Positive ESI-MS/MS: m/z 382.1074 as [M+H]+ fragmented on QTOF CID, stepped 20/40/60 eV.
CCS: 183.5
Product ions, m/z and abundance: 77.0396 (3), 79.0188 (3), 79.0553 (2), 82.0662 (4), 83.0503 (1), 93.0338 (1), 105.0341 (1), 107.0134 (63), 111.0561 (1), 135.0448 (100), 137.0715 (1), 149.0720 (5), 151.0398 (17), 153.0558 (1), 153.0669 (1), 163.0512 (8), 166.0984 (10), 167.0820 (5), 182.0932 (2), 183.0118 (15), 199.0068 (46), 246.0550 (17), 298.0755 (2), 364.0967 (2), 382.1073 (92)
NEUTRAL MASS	381.0995
DIAGNOSTIC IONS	77.0396 = phenyl
FORMULA	C16H19N3O6S
SMILES	Cc1noc(C2CCC(CNS(=O)(=O)c3ccc4c(c3)OCCO4)O2)n1
